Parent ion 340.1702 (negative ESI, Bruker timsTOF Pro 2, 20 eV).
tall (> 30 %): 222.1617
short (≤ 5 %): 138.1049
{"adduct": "[M-H]-", "neutral_mass": "341.1773", "formula": "C16H27N3O3S", "groups": "amide; sulfone; pyrazole", "smiles": "CC(C)CC(=O)Nc1cc(C(C)(C)C)nn1C1CCS(=O)(=O)C1"}
